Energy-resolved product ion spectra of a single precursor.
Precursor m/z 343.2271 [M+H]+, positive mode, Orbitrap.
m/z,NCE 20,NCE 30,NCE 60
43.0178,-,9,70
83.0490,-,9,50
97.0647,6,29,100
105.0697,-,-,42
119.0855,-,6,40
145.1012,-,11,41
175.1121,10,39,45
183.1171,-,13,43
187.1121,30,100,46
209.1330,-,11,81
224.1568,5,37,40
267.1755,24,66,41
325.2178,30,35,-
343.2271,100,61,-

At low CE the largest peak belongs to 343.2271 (C22H31O3+); by high CE, 97.0647 (C6H9O+) is largest.
Candidate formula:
C22H30O3
Class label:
Steroids and steroid derivatives / Pregnane steroids
Tentative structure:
CC(=O)C1(O)CCC2C3C=C(C)C4=CC(=O)CCC4(C)C3CCC21C
Name:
megestrol
